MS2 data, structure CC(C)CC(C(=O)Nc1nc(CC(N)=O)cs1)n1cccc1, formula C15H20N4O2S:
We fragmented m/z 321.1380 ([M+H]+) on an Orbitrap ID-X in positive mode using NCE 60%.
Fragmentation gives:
over 30%: 80.049 [C5H6N+] 94.065 [C6H8N+] 113.016 [C4H5N2S+]
5 to 30%: 91.054 121.064 136.112 [C9H14N+] 181.079 [C9H13N2S+]
up to 5%: 41.038 [C3H5+] 68.049 [C4H6N+] 69.069 [C5H9+] 123.080 139.075 141.011 [C5H5N2OS+] 151.075 166.991 [C6H3N2O2S+]
